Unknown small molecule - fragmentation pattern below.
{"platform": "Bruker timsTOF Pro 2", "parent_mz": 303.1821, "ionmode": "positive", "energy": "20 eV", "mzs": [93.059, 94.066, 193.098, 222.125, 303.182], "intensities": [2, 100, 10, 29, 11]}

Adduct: [M+H]+
Formula: C16H22N4O2
Smiles: CCn1ccnc1C1OCCC1C(=O)NCc1cccn1C
